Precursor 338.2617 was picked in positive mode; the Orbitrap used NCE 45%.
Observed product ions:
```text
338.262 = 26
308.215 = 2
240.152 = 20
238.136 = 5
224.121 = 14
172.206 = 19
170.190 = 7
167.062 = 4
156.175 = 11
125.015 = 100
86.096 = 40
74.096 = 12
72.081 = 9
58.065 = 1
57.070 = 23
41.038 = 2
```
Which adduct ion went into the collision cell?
[M]+
Can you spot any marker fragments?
125.015 = chlorobenzyl, 57.070 = butyl cation
State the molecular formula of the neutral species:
C21H37ClN+
What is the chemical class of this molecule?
Benzene and substituted derivatives / Phenylbutylamines
Functional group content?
quaternary ammonium; benzene ring; aryl chloride
Structure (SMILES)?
Clc1ccc(CCCC[N+](CC)(CC)CCCCCCC)cc1
Compound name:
Clofilium
